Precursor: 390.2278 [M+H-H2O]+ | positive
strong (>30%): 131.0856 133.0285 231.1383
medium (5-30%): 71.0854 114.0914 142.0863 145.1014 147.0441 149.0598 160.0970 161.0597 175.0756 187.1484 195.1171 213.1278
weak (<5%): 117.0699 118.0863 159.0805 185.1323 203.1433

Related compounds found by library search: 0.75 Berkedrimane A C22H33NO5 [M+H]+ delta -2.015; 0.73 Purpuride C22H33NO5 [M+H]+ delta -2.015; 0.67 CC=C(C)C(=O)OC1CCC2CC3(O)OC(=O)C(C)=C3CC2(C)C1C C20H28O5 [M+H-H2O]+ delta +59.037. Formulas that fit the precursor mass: C18H29F4N5O (+0.7 ppm), C22H33NO6 (+0.7 ppm), C15H30F5N5O2 (-2.2 ppm), C14H31FN9O2P (-2.8 ppm), C18H32F3N5S (-4.8 ppm); 25 CHNOPSFCl formulas within 5 ppm. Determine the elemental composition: C22H33NO6. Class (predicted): Organoheterocyclic compounds > Naphthofurans. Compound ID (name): Berkedrimane B. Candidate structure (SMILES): CC(=O)NC(C(=O)OC1CCC(C)(C)C2CC=C3C(=O)OCC3(O)C12C)C(C)C. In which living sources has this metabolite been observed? Penicillium solitum. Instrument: Orbitrap ID-X. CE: NCE 20%.
